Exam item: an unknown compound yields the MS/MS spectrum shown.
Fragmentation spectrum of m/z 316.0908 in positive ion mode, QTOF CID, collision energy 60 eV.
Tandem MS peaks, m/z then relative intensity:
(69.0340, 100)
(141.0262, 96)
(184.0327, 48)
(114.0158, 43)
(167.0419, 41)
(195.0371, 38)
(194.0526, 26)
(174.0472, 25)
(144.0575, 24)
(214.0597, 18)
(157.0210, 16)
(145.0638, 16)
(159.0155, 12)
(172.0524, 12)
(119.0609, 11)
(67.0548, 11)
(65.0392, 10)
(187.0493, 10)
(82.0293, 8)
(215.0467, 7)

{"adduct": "[M+H]+", "formula": "C13H12F3N3O3", "smiles": "C(F)(F)(F)c1ccc(-c2noc(CC3CCOC3)n2)c(=O)[nH]1", "name": "3-{5-[(oxolan-3-yl)methyl]-1,2,4-oxadiazol-3-yl}-6-(trifluoromethyl)-1,2-dihydropyridin-2-one"}
